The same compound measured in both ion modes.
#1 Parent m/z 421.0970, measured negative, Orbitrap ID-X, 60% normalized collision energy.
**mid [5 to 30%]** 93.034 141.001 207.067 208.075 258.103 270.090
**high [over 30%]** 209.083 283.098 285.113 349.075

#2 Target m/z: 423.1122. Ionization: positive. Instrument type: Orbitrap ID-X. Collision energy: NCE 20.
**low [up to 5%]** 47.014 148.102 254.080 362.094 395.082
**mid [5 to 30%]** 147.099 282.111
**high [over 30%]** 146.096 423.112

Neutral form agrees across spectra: 422.1043 from 421.0970 as [M-H]-, 422.1049 from 423.1122 as [M+H]+.
1. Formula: C21H18N4O4S
2. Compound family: Pyridines and derivatives / Bipyridines and oligopyridines
3. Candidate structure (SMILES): CCOC(=O)c1cnc2ccc(-c3cncc(NS(=O)(=O)c4ccccc4)c3)cn12
